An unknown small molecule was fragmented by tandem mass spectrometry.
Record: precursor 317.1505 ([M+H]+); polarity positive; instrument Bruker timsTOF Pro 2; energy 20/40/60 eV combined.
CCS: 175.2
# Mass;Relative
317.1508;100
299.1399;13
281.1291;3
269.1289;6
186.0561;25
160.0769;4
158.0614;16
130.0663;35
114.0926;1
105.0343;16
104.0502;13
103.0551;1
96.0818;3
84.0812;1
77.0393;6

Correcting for [M+H]+, the parent compound comes out at 317.1505 - 1.0073 = 316.1432 Da.
46 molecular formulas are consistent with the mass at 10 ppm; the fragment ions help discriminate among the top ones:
C10H20N8O2S +0.7 ppm, 84%
C8H22FN6O4P +2.5 ppm, 75%
C17H20N2O4 +2.9 ppm, 98%
C15H17FN6O -4.9 ppm, 91%
C10H17FN8O3 +7.8 ppm, 87%
Assigned: C17H20N2O4; ppm error +2.9; rings + double bonds 9.
Subformula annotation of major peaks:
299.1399 C17H19N2O3+, loss of water (H2O)
269.1289 C16H17N2O2+, loss of CH4O2
186.0561 C11H8NO2+, loss of C6H13NO2
158.0614 C10H8NO+, loss of C7H13NO3
130.0663 C9H8N+, loss of C8H13NO4
104.0502 C7H6N+, loss of C10H15NO4
77.0393 C6H5+, loss of C11H16N2O4; phenyl
Pretty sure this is Cc1nc(-c2ccccc2)oc1C(=O)N1CCCC(O)(CO)C1 - formula checks out as C17H20N2O4.
